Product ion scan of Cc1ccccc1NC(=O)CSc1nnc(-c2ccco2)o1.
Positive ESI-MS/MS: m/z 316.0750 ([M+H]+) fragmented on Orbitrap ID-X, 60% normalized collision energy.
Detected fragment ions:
above 30% of base peak: 95.013
5-30%: 65.039 93.021 94.029 94.065 110.990 118.065 120.081 127.033 131.061 133.077 146.061
